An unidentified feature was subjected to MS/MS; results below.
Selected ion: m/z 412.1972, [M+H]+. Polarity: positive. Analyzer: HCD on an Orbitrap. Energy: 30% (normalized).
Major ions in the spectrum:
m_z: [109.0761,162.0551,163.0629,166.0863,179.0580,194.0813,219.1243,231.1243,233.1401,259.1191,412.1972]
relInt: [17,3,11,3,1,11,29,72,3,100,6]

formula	C21H25N5O4
smiles	COc1ccc(NC(=O)Cn2c(-n3nc(C)cc3C)nc(C)c(C)c2=O)c(OC)c1
